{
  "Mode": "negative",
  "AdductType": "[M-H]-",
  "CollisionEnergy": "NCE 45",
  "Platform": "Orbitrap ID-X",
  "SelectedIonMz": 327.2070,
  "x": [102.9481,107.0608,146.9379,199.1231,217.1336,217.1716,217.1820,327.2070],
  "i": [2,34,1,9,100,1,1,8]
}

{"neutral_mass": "328.2151", "formula": "C20H28N2O2", "rdbe": "8", "groups": "amide; benzene ring", "smiles": "O=C(Nc1ccccc1NC(=O)C1CCCCC1)C1CCCCC1", "name": "N-{2-[(cyclohexylcarbonyl)amino]phenyl}cyclohexanecarboxamide"}
